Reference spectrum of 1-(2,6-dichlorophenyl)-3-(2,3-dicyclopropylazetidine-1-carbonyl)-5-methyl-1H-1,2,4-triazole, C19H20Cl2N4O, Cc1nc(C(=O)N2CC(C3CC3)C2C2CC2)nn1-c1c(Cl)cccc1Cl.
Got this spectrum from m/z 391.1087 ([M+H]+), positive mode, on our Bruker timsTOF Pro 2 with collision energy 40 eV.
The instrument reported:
> 253.989 100 [C10H6Cl2N3O+];
> 184.968 10;
> 271.999 9;
> 212.963 4;
> 93.070 3 [C7H9+]
